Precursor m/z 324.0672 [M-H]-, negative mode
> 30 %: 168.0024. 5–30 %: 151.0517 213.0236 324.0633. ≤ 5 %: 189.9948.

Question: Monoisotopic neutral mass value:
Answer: 325.0742
Question: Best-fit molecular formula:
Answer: C13H13ClFN5O2
Question: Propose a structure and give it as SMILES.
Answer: NC(=O)CCCNC(=O)c1cn(-c2cccc(Cl)c2F)nn1
Question: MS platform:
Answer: Bruker timsTOF Pro 2
Question: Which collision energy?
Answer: 20 eV
Question: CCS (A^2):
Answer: 172.7
